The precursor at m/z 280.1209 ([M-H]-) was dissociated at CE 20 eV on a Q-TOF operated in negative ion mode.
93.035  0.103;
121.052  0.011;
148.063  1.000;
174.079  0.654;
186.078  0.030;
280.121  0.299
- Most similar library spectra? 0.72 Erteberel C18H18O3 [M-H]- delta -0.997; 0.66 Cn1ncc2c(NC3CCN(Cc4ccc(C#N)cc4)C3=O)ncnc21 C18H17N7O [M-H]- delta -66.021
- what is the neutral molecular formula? C15H15N5O
- State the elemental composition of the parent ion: C15H14N5O-
- Major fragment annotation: 186.078 C9H8N5-, 174.079 C8H8N5-, 148.063 C6H6N5-, 93.035 C6H5O-
- What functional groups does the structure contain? benzene ring
- Annotation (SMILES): Cc1nnc2ccc(NCC3Cc4ccccc4O3)nn12
